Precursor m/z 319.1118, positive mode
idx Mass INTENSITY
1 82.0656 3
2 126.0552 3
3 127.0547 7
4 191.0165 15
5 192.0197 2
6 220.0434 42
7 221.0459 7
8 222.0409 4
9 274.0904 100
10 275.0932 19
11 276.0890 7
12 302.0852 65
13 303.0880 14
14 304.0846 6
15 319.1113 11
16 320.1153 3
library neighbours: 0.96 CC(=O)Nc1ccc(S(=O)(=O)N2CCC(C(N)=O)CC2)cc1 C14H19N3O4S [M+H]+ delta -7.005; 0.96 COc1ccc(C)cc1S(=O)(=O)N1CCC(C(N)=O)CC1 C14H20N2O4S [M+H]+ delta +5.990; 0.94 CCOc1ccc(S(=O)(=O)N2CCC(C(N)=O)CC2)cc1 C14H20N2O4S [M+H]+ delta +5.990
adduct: [M+H]+
neutral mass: 318.1038
formula: C16H18N2O3S
fragments: 302.0852 C16H16NO3S+, 274.0904 C15H16NO2S+, 220.0434 C11H10NO2S+, 191.0165 C10H7O2S+, 127.0547 C10H7+, 82.0656 C5H8N+
rdbe: 9
smiles: NC(=O)C1CCN(S(=O)(=O)c2cccc3ccccc23)CC1
name: 1-(naphthalene-1-sulfonyl)piperidine-4-carboxamide
instrument: Bruker timsTOF Pro 2
collision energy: 20 eV
ccs: 166.4
